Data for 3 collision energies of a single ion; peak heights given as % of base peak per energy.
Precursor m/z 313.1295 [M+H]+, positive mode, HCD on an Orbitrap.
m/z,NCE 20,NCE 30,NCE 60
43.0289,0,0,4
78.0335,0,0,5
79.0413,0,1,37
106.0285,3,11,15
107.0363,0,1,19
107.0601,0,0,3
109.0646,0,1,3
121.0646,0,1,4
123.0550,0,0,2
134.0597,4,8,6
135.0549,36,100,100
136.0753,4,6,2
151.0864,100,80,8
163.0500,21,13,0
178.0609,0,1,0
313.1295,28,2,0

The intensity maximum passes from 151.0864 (C8H11N2O+) at low energy to 135.0549 (C7H7N2O+) at high energy.
Q: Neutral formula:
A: C16H16N4O3
Q: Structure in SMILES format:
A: COc1ccc(C=NNC(=O)CNC(=O)c2ccncc2)cc1
Q: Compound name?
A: N-{2-[2-(4-methoxybenzylidene)hydrazino]-2-oxoethyl}isonicotinamide
